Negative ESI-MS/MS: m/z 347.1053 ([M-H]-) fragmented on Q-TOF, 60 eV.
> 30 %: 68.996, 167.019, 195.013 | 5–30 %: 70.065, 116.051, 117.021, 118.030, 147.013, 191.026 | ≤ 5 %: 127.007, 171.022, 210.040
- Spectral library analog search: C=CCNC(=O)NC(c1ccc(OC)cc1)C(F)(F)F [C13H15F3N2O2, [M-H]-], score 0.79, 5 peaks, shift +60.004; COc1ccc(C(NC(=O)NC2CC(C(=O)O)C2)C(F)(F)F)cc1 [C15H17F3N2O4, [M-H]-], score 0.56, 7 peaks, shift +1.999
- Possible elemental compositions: C15H19F3N2O2S (+1.8 ppm), C12H18ClF5N4 (-4.1 ppm), C10H20N8O2S2 (-7.1 ppm), C13H23ClF2O6 (-7.3 ppm), C17H18ClFN4O (-7.9 ppm); 100 CHNOPSFCl formulas within 10 ppm
- Determine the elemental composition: C15H19F3N2O2S
- Structure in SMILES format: COc1ccc(C(NC(=O)N(C)C2CCSC2)C(F)(F)F)cc1
- Identified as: 3-methyl-3-(thiolan-3-yl)-1-[2,2,2-trifluoro-1-(4-methoxyphenyl)ethyl]urea
